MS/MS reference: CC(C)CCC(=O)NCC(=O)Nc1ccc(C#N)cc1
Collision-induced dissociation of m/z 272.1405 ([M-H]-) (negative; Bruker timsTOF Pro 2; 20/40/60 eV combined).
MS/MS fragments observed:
above 30% of base peak: 117.0460, 174.0675. 5-30%: 154.0872, 272.1413.
